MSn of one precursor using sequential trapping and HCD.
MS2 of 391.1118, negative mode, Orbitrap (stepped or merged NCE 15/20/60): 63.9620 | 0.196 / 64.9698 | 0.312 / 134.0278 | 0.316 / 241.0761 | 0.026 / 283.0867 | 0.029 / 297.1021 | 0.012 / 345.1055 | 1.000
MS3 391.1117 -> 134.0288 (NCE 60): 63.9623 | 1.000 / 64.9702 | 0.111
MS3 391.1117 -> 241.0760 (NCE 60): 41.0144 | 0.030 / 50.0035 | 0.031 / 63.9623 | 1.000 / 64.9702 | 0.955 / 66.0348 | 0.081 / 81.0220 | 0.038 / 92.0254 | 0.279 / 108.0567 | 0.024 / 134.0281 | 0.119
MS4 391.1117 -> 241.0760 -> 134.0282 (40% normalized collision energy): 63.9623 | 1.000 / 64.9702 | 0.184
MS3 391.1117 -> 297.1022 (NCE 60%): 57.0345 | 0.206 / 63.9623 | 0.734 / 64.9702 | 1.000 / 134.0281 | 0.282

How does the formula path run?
C14H23N4O5S2- -(C10H15N3O3S)-> C4H8NO2S-
C14H23N4O5S2- -(C5H10O3S)-> C9H13N4O2S- -(C5H5N3)-> C4H8NO2S-
C14H23N4O5S2- -(C2H6O2S)-> C12H17N4O3S-
How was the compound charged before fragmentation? [M+HCOO]-. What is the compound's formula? C13H22N4O3S2. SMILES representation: CSCC(C)(O)CNc1ccc(S(=O)(=O)NCC2CC2)nn1.
